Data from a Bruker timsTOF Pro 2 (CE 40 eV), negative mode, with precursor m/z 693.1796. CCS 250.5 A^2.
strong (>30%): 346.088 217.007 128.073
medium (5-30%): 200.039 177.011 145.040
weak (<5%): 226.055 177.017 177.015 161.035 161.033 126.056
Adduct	[2M-H]-
Neutral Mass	347.0940
Formula	C16H17N3O4S
Fragments	200.039 C8H10NO3S-; 128.073 C6H10NO2-
Smiles	S(CC(=O)N1CCC(C(=O)O)CC1)c1nnc(-c2ccccc2)o1
